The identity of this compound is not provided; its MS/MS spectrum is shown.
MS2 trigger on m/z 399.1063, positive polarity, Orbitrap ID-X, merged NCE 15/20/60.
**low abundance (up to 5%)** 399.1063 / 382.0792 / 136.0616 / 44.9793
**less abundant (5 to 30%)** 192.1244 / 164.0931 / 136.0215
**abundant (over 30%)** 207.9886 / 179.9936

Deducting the [M+H]+ adduct from the precursor gives 399.1063 - 1.0073 = 398.0990 Da.
With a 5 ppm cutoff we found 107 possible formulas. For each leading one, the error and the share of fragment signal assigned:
C10H20ClFN10S2 +1.0 ppm, 100%
C15H19FN6O2S2 -1.2 ppm, 100%
C18H18N6OS2 +1.7 ppm, 100%
Candidate C18H18N6OS2 preferred (+1.7 ppm, RDBE 13); candidates such as C10H20ClFN10S2 achieve the same coverage only with more heteroatom kinds.
Can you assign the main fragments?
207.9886 C9H6NOS2+, loss of C9H13N5
192.1244 C9H14N5+, loss of C9H5NOS2
179.9936 C8H6NS2+, loss of C10H13N5O
164.0931 C7H10N5+, loss of C11H9NOS2
136.0215 C7H6NS+, loss of C11H13N5OS
Record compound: 2-(1,3-benzothiazol-2-ylsulfanyl)-N-[5-cyano-2-(diethylamino)-4-pyrimidinyl]acetamide [C18H18N6OS2] CCN(CC)c1ncc(C#N)c(NC(=O)CSc2nc3ccccc3s2)n1
